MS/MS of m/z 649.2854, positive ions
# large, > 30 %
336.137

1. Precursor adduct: [2M+Na]+
2. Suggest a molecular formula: C19H20FNO2
3. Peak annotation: 336.137 C19H20FNNaO2+
4. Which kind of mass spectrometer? Bruker timsTOF Pro 2
5. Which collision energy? 40 eV
6. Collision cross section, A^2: 262.4
